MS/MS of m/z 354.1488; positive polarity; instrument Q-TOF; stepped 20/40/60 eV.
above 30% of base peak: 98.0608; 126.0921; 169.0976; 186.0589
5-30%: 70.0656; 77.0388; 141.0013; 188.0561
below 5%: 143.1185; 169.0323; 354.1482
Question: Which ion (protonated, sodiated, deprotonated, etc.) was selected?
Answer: [M+H]+
Question: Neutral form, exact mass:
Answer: 353.1409
Question: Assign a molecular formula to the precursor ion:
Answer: C16H24N3O4S+
Question: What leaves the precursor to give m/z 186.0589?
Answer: C8H12N2O2
Question: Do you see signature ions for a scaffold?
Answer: 77.0388 = phenyl, 70.0656 = pyrrolinium (proline/pyrrolidine immonium)
Question: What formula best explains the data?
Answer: C16H23N3O4S
Question: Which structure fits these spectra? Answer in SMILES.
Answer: O=C(NCCCN1CCCC1=O)NCCS(=O)(=O)c1ccccc1
